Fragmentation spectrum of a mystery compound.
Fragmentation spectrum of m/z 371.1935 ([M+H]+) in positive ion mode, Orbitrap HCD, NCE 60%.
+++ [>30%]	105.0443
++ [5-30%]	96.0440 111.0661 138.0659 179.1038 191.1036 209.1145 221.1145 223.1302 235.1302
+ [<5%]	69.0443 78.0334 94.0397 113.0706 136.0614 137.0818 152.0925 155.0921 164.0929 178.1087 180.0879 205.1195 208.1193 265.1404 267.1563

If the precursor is [M+H]+, then M = 371.1935 - 1.0073 = 370.1862 Da.
Against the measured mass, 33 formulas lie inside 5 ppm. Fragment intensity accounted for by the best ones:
C17H30N4OS2 +0.3 ppm, 88%
C17H22N8O2 -0.9 ppm, 100%
C19H25F3N2O2 -1.6 ppm, 86%
C14H23FN8O3 -4.0 ppm, 100%
Candidate C17H22N8O2 preferred (-0.9 ppm, RDBE 11); candidates such as C14H23FN8O3 achieve the same coverage only with more heteroatom kinds.
Interpretation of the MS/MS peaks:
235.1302 C10H15N6O+, loss of C7H8N2O
223.1302 C9H15N6O+, loss of C8H8N2O
221.1145 C9H13N6O+, loss of C8H10N2O
209.1145 C8H13N6O+, loss of C9H10N2O
191.1036 C8H11N6+, loss of C9H12N2O2
179.1038 C7H11N6+, loss of C10H12N2O2
105.0443 C6H5N2+, loss of C11H18N6O2
The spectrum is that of 2,4-di(morpholin-4-yl)-6-((2E)-2-(pyridin-2-ylmethylidene)hydrazinyl)-1,3,5-triazine, C17H22N8O2, SMILES C(=NNc1nc(N2CCOCC2)nc(N2CCOCC2)n1)c1ccccn1.
